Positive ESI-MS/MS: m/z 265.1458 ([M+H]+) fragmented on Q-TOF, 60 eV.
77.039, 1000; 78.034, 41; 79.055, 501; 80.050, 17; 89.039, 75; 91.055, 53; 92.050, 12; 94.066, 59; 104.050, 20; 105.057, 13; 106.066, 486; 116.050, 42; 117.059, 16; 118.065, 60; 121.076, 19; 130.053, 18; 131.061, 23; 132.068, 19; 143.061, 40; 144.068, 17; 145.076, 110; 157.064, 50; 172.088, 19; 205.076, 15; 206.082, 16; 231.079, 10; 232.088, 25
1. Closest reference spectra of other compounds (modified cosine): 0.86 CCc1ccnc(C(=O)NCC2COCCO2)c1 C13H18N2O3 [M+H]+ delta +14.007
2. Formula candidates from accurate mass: C15H21ClN2 (-3.0 ppm), C16H16N4 (+3.9 ppm), C13H20N4S (-8.9 ppm); 15 CHNOPSFCl formulas within 10 ppm
3. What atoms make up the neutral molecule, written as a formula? C16H16N4
4. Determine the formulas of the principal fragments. 145.076 C9H9N2+, 106.066 C7H8N+, 77.039 C6H5+
5. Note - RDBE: 11
6. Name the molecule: 6-methyl-N-[(6-methylpyridin-2-yl)methyl]quinazolin-4-amine
7. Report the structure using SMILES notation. Cc1ccc2ncnc(NCc3cccc(C)n3)c2c1
